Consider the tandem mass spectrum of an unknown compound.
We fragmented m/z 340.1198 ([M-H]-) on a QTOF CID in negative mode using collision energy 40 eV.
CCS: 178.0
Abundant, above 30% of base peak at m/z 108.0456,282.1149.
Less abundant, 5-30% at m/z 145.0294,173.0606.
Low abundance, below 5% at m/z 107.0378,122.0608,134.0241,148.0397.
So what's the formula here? C19H19NO5
Structure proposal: O=C(O)COc1cccc(NC(=O)Cc2ccc3c(c2)CCCO3)c1
